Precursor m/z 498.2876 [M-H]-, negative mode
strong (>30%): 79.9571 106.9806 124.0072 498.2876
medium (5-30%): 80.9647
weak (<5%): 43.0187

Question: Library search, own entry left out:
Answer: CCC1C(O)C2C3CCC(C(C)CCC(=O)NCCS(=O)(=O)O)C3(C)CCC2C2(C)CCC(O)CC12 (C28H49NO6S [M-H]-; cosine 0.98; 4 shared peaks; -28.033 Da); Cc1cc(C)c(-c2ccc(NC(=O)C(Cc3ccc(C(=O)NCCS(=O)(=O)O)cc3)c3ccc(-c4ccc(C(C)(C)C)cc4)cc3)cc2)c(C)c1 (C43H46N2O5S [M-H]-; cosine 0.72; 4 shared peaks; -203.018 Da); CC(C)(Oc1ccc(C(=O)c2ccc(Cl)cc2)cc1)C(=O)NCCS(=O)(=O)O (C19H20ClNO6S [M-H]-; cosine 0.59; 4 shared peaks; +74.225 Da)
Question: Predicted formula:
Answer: C26H45NO6S
Question: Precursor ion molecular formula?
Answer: C26H44NO6S-
Question: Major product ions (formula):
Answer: 124.0072 C2H6NO3S-; 106.9806 C2H3O3S-; 79.9571 O3S-
Question: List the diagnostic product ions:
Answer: 124.0072 = taurine; 79.9571 = SO3 radical anion
Question: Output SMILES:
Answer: CC(CCC(=O)NCCS(=O)(=O)O)C1CCC2C3C(O)CC4CC(O)CCC4(C)C3CCC12C
Question: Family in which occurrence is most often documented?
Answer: Hominidae
Question: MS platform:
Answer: Orbitrap ID-X, MSn scans merged into one pseudo-MS2
Question: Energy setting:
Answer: NCE 20/40/60/75 merged
